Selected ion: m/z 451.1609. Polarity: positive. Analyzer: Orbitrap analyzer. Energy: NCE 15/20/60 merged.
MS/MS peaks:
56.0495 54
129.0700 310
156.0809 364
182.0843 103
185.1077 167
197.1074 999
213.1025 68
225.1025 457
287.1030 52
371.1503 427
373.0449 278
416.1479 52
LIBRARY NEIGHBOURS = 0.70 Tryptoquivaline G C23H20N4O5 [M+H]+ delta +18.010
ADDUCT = [M+H]+
FORMULA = C23H22N4O6
RDBE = 15
CLASS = Organoheterocyclic compounds > Diazanaphthalenes > Benzodiazines
GROUPS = carboxylic acid; lactam; alcohol; benzene ring; pyrimidine
SMILES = CC1(C)C(=O)N2c3ccccc3C(O)(CC(C(=O)O)n3cnc4ccccc4c3=O)C2N1O
